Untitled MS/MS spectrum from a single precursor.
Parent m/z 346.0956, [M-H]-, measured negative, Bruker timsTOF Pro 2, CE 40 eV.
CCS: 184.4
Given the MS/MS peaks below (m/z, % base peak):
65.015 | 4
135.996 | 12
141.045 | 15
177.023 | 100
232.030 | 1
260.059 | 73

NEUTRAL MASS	347.1037
PRECURSOR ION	C17H17ClN3O3-
FORMULA	C17H18ClN3O3
RDBE	10
SMILES	CC(CN(C(=O)c1cc(-c2ccccc2Cl)[nH]n1)C1CC1)C(=O)O
